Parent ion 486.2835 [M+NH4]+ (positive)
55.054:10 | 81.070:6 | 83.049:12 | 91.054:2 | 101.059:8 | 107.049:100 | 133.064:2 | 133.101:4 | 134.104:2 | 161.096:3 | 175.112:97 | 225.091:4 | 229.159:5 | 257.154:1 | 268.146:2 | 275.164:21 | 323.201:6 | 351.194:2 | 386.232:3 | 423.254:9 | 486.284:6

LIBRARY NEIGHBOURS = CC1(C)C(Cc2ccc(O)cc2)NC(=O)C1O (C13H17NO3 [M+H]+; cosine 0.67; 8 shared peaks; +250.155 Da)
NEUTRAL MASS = 468.2512
FORMULA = C28H36O6
FRAGMENTS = 423.254 C27H35O4+; 323.201 C22H27O2+; 275.164 C17H23O3+; 175.112 C12H15O+; 101.059 C5H9O2+; 83.049 C5H7O+; 81.070 C6H9+; 55.054 C4H7+
CLASS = Benzene and substituted derivatives / Diphenylmethanes
SMILES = CCC(C)(Oc1ccc(C2(c3ccc(OC(C)(CC)C(=O)O)cc3)CCCCC2)cc1)C(=O)O
NAME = clinofibrate
INSTRUMENT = Orbitrap ID-X
COLLISION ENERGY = NCE 20/30/60 merged
